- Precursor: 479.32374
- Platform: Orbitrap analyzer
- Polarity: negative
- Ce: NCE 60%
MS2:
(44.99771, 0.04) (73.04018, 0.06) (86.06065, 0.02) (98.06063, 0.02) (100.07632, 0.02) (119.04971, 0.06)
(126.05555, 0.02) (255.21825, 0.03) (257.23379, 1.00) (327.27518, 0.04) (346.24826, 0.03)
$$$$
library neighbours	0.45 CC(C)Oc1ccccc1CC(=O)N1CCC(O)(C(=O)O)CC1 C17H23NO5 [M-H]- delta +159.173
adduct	[M+HCOO]-
formula	C24H42N4O3
fragments	327.27518 C17H35N4O2-; 257.23379 C13H29N4O-; 119.04971 C8H7O-
groups	amide, phenol, primary amine, secondary amine, benzene ring, long alkyl chain
smiles	CCCC(=O)NC(Cc1ccc(O)cc1)C(=O)NCCCCCCCNCCCCN
name	Philanthotoxin-74
